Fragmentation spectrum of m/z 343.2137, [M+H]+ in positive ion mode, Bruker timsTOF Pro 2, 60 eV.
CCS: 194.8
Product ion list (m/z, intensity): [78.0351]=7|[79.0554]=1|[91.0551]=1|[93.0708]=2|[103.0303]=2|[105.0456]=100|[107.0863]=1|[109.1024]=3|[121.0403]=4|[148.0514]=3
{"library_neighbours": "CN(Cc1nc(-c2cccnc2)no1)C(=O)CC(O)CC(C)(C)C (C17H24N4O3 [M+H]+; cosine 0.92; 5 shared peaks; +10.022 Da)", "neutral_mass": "342.2056", "candidate_formulas": "C13H32Cl2N6 (-0.4 ppm), C19H26N4O2 (+2.5 ppm), C9H24F2N10O2 (+3.6 ppm), C12H31FN6S2 (+8.4 ppm), C9H30N10S2 (-9.4 ppm); 33 CHNOPSFCl formulas within 10 ppm", "formula": "C19H26N4O2", "groups": "amide; pyridine", "smiles": "CC(CC(=O)N(C)Cc1nc(-c2cccnc2)no1)C1CCCCC1"}
